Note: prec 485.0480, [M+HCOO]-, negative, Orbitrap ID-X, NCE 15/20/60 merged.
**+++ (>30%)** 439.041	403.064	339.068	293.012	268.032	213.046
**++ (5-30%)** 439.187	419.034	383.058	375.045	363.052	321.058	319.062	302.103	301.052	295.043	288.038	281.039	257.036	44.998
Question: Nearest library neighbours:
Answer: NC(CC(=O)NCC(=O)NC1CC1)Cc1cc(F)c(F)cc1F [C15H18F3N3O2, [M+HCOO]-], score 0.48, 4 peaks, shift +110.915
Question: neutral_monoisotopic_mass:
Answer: 440.0499
Question: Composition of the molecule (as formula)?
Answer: C18H12ClF3N4O4
Question: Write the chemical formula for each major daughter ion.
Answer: 439.041 C18H11ClF3N4O4-, 403.064 C18H10F3N4O4-, 44.998 CHO2-
Question: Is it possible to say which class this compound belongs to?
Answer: Quinoline carboxylic acids
Question: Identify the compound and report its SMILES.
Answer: Fc1cc(F)c(-n2cc(C(=O)O)c(=O)c3cc(F)c(N4CC(O)C4)c(Cl)c32)nc1N
Question: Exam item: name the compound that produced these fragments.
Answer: Delafloxacin
